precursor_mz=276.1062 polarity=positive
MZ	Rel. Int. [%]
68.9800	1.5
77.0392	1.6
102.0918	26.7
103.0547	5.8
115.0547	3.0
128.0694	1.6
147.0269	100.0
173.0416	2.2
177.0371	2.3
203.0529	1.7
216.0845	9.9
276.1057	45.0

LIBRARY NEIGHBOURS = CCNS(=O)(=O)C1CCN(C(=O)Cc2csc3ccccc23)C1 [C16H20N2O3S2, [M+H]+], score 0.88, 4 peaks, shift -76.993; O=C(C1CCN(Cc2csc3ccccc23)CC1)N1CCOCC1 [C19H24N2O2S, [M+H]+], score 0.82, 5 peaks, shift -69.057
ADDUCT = [M+H-CH3OH]+
NEUTRAL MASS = 307.1242
CANDIDATE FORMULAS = C16H21NO3S (+3.0 ppm), C11H22ClN5OS (+5.8 ppm), C9H18FN7O2S (+8.0 ppm); 30 CHNOPSFCl formulas within 10 ppm
FORMULA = C16H21NO3S
NAME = 2-(1-benzothiophen-3-yl)-N-(2,2-dimethoxyethyl)-N-ethylacetamide
SMILES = CCN(CC(OC)OC)C(=O)Cc1csc2ccccc12
INSTRUMENT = Bruker timsTOF Pro 2
COLLISION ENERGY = stepped 20/40/60 eV
